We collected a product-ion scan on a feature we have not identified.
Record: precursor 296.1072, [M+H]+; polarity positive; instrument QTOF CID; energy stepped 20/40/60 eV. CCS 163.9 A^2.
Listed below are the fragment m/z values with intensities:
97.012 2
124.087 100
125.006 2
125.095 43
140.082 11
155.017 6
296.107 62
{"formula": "C13H17N3O3S", "smiles": "CCc1nnc(CS(=O)(=O)c2ccccc2OC)n1C", "name": "3-ethyl-5-[(2-methoxybenzenesulfonyl)methyl]-4-methyl-4H-1,2,4-triazole"}
